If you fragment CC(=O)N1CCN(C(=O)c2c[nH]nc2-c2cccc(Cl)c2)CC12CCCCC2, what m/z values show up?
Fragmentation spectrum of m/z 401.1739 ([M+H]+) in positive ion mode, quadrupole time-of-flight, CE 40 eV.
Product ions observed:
strong (>30%): 205.0166 [C10H6ClN2O+]
medium (5-30%): 86.0603 [C4H8NO+] 197.1655 [C11H21N2O+]
weak (<5%): 248.0584 [C12H11ClN3O+] 179.1544 [C11H19N2+] 112.1127 [C7H14N+] 178.0060 95.0858 [C7H11+] 103.0869
Collision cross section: 193.0
